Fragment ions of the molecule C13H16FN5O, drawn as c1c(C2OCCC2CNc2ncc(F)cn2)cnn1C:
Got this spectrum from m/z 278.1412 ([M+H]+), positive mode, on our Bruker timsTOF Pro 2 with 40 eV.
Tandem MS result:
# Strong [>30%]
126.047, 153.103
# Medium [5-30%]
94.065, 95.061, 99.035, 108.081, 121.076, 122.084, 123.092, 135.092
# Weak [<5%]
97.020, 106.066, 120.068, 133.076
CCS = 160.1
